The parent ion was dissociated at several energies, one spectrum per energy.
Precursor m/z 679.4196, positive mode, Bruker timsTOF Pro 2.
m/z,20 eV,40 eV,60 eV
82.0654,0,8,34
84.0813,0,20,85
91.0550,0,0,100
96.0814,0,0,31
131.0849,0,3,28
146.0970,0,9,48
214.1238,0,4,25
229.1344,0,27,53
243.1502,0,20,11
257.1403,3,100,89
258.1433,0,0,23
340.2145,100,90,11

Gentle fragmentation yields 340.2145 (C19H26N5O+) as the main ion, while stronger fragmentation makes 91.0550 (C7H7+) the main ion.
1. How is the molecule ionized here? [2M+H]+
2. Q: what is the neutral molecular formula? C19H25N5O
3. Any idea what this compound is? N-benzyl-N-cyclopropyl-5-methyl-1-(piperidin-4-yl)-1H-1,2,3-triazole-4-carboxamide
4. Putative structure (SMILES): Cc1c(C(=O)N(Cc2ccccc2)C2CC2)nnn1C1CCNCC1
